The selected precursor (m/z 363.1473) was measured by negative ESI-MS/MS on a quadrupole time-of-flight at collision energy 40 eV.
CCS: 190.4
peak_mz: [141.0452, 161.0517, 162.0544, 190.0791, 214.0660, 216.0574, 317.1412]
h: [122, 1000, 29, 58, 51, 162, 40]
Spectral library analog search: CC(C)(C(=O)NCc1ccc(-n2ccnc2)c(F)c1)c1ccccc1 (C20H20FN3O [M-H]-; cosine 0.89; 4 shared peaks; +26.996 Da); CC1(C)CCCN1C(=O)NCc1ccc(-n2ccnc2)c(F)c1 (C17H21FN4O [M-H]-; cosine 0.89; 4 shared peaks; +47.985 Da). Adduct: [M+HCOO]-. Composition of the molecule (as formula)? C16H19FN4O2. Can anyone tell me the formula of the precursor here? C17H20FN4O4-. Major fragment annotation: 317.1412 C16H18FN4O2-, 216.0574 C11H7FN3O-, 190.0791 C10H9FN3-, 161.0517 C9H6FN2-, 141.0452 C9H5N2-. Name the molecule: 1-{[3-fluoro-4-(1H-imidazol-1-yl)phenyl]methyl}-3-(3-methyloxolan-3-yl)urea. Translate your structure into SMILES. CC1(NC(=O)NCc2ccc(-n3ccnc3)c(F)c2)CCOC1.
